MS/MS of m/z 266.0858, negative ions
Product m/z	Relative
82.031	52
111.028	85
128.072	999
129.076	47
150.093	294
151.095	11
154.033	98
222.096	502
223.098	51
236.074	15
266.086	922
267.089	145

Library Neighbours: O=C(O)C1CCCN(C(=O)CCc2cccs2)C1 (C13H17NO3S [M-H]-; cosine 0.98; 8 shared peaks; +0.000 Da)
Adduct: [M-H]-
Neutral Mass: 267.0929
Candidate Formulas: C13H17NO3S (+0.6 ppm), C13H15ClFN3 (-2.9 ppm), C8H18ClN5OS (+3.8 ppm), C10H15F2NO5 (+4.7 ppm), C5H13F4N5O3 (-8.9 ppm); 19 CHNOPSFCl formulas within 10 ppm
Formula: C13H17NO3S
Rdbe: 6
Smiles: CC1(C(=O)O)CCN(C(=O)CCc2cccs2)C1
Instrument: Bruker timsTOF Pro 2
Collision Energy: 20 eV
Ccs: 166.6
